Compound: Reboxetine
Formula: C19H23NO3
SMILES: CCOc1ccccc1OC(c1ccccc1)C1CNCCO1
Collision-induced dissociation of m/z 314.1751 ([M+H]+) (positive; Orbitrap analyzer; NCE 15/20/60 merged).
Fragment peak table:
ion 56.049: 22 (C3H6N+)
ion 85.052: 14 (C4H7NO+)
ion 91.054: 38 (C7H7+)
ion 130.065: 2 (C9H8N+)
ion 176.107: 100 (C11H14NO+)
ion 314.176: 3 (C19H24NO3+)
